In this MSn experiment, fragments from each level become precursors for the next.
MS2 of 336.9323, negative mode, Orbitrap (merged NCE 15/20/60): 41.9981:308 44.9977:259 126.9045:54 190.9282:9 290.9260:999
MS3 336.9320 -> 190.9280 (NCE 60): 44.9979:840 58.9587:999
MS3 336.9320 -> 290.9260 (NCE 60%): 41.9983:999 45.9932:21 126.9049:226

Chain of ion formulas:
C8H6IN2O5- -(CH2O2)-> C7H4IN2O3-
Which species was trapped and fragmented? [M+HCOO]-
What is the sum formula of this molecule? C7H5IN2O3
Output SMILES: NC(=O)c1ccc(I)c([N+](=O)[O-])c1
Identify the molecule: 4-Iodo-3-nitrobenzamide
